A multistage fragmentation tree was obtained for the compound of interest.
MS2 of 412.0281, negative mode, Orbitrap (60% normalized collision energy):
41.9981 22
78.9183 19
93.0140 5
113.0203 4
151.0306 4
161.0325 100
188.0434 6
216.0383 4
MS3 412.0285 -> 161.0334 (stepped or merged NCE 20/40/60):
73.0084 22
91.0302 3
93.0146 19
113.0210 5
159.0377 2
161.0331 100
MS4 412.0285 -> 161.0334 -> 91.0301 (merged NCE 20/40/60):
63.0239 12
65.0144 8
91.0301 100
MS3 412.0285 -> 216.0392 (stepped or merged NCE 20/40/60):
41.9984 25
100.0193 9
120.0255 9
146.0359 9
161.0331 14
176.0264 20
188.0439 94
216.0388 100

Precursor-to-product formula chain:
C17H14BrF3N3O- -(C11H10BrNO)-> C6H4F3N2- -(CHF3)-> C5H3N2-
C17H14BrF3N3O- -(C9H9Br)-> C8H5F3N3O-
- Adduct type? [M-H]-
- What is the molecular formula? C17H15BrF3N3O
- Resolved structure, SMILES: O=C(N1CCc2[nH]nc(C(F)(F)F)c2C1)C1(c2ccc(Br)cc2)CC1
